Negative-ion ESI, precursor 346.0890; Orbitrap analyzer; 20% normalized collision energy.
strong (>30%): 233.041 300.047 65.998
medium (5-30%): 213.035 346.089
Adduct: [M-H]-
Neutral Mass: 347.0969
Formula: C18H15F2NO4
Precursor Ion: C18H14F2NO4-
Fragments: 300.047 C16H8F2NO3-
Groups: ester; phenol; benzene ring; aryl fluoride
Smiles: CCOC(=O)C1=C(N)Oc2cc(O)ccc2C1c1ccc(F)cc1F
